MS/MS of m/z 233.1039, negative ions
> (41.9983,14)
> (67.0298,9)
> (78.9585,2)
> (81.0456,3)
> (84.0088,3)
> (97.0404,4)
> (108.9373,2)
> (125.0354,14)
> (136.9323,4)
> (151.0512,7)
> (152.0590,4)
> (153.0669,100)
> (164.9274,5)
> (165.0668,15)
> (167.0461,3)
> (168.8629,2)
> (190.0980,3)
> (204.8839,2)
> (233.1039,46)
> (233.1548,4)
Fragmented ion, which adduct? [M-H]-. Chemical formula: C11H14N4O2. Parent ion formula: C11H13N4O2-. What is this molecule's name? Cyclo(his-pro). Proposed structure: O=C1NC(Cc2cnc[nH]2)C(=O)N2CCCC12. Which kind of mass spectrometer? Orbitrap ID-X, MSn scans merged into one pseudo-MS2. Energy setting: NCE 20/30/40/60 merged.
